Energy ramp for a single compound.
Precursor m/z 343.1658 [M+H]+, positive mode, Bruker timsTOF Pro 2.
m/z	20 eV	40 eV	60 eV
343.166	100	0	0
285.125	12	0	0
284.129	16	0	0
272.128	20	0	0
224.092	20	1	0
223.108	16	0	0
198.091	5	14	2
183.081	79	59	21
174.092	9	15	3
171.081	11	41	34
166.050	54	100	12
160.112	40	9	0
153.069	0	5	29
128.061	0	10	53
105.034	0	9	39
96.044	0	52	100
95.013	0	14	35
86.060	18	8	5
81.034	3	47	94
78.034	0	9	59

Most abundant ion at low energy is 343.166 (C19H23N2O4+); at high energy it is 96.044 (C5H6NO+).
Q: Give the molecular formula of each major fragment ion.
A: 285.125 C16H17N2O3+, 284.129 C17H18NO3+, 272.128 C16H18NO3+, 224.092 C11H14NO4+, 223.108 C11H15N2O3+, 198.091 C13H12NO+, 174.092 C11H12NO+, 171.081 C12H11O+
Q: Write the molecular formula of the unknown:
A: C19H22N2O4
Q: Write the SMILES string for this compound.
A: CC(=O)NCc1ccc(C(=O)N2CC(c3ccccc3)OCC2C)o1
